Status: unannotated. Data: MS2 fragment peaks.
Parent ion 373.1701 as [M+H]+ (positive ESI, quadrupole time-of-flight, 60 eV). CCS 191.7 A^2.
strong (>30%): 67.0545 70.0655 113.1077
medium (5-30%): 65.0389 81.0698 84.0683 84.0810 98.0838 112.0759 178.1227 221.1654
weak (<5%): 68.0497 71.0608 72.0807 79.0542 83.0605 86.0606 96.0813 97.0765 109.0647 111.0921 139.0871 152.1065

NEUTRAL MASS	372.1620
PRECURSOR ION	C19H25N4O2S+
FRAGMENTS	113.1077 C6H13N2+; 112.0759 C6H10NO+; 98.0838 C5H10N2+; 84.0810 C5H10N+; 84.0683 C4H8N2+; 81.0698 C6H9+; 70.0655 C4H8N+; 67.0545 C5H7+
FORMULA	C19H24N4O2S
RDBE	10
GROUPS	amide; tertiary amine; piperazine; thiophene
SMILES	CC(c1nc(-c2cccs2)no1)N1CCN(C(=O)CC2C=CCC2)CC1
